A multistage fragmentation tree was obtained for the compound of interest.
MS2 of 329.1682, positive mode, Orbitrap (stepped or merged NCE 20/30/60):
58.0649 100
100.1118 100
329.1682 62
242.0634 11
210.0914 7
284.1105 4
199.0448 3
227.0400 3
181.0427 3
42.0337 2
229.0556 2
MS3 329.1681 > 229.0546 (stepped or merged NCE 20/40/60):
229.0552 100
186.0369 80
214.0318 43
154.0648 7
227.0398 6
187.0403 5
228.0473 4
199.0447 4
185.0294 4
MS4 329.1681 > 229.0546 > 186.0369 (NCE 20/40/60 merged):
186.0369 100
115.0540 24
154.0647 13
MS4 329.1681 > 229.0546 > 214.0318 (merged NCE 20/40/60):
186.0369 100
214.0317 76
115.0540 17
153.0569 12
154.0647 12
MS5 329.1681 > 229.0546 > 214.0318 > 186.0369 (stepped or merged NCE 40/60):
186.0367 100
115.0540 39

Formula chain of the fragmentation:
C19H25N2OS+ -(C6H14N)-> C13H11NOS+ -(C2H3O)-> C11H8NS+
C19H25N2OS+ -(C6H14N)-> C13H11NOS+ -(CH3)-> C12H8NOS+ -(CO)-> C11H8NS+
Adduct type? [M+H]+
Chemical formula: C19H24N2OS
What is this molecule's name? Levomepromazine
Give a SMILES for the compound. C(C)(CN(C)C)CN1c2ccccc2Sc2ccc(OC)cc21
